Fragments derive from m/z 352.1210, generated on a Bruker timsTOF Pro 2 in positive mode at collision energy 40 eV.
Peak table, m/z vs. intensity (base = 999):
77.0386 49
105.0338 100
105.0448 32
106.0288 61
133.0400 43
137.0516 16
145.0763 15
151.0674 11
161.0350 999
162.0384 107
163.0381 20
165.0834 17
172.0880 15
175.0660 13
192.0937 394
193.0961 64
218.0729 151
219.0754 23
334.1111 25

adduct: [M+H]+
neutral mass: 351.1132
diagnostic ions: 77.0386 = phenyl
formula: C18H14FN5O2
rdbe: 14
groups: amide, benzene ring, furan, pyrazole, aryl fluoride
smiles: Cc1cnn(-c2ccc(NC(=O)c3cc(-c4ccco4)[nH]n3)cc2F)c1
